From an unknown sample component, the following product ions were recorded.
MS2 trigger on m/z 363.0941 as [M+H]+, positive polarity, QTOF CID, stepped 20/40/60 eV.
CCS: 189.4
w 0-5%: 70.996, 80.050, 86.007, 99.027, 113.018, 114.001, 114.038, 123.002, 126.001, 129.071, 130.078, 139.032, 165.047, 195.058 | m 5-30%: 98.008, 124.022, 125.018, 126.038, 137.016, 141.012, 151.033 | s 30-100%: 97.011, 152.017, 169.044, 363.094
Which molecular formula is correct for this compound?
C18H19ClN2O2S
Elucidated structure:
O=C(NC1(c2ccc(Cl)cc2)CCOCC1)c1scnc1C1CC1
